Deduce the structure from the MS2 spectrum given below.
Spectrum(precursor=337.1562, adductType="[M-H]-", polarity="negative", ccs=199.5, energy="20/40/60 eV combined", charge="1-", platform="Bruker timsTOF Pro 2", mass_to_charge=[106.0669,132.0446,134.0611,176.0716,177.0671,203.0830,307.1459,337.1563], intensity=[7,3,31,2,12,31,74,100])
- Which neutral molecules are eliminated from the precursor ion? CH2O (formaldehyde) to 307.1459
- Top-ranked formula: C20H22N2O3
- Which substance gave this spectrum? 6-cyclopropyl-2-oxo-N-[(1r,3r)-3-(hydroxymethyl)-3-phenylcyclobutyl]-1,2-dihydropyridine-4-carboxamide
- Structure, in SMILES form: O=C(NC1CC(CO)(c2ccccc2)C1)c1cc(C2CC2)[nH]c(=O)c1
